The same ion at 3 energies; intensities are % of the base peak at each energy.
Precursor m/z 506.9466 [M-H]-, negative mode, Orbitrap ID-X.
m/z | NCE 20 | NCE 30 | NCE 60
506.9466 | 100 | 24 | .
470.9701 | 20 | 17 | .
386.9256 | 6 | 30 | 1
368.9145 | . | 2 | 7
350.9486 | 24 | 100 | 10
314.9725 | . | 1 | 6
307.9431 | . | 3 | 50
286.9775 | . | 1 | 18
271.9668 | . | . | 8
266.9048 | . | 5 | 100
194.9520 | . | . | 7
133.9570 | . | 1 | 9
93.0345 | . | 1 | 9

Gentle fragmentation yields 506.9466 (C22H11Cl4N2O4-) as the main ion, while stronger fragmentation makes 266.9048 (C8H3Cl4N2-) the main ion.
- Identify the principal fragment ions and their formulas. 470.9701 C22H10Cl3N2O4-; 386.9256 C15H7Cl4N2O2-; 266.9048 C8H3Cl4N2-
- Molecular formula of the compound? C22H12Cl4N2O4
- Molecule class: Organic oxygen compounds > Organooxygen compounds > Carbonyl compounds
- Inferred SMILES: O=C(c1ccccc1O)c1[nH]c(Cl)c(Cl)c1-n1c(C(=O)c2ccccc2O)cc(Cl)c1Cl
- Identify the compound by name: Marinopyrrole A
